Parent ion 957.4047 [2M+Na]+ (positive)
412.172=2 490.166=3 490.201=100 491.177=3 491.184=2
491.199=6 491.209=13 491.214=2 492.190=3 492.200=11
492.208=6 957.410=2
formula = C22H33N3O6S
rdbe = 8
instrument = Bruker timsTOF Pro 2
collision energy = 20 eV
ccs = 292.2
